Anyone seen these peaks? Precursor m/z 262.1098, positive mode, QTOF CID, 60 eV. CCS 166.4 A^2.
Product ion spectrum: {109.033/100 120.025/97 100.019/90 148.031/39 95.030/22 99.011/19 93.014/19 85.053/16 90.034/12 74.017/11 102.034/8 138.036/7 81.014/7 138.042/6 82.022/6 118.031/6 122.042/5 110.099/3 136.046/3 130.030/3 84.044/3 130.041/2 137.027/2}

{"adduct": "[M+H]+", "formula": "C12H12FN5O", "smiles": "CCCn1nnnc1COc1ccc(C#N)c(F)c1"}
